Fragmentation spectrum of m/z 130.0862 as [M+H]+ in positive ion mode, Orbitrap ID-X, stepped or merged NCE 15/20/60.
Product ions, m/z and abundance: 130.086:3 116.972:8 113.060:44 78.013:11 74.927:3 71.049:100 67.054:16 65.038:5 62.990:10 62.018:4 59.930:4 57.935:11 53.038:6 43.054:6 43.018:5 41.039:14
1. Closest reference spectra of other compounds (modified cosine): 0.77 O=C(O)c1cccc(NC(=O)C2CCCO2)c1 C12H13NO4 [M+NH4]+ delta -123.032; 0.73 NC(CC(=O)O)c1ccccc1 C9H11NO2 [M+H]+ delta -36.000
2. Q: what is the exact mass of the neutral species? 129.0790
3. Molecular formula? C6H11NO2
4. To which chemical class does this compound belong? Amino acids, peptides, and analogues
5. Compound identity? vigabatrin
6. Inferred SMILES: C=CC(N)CCC(=O)O
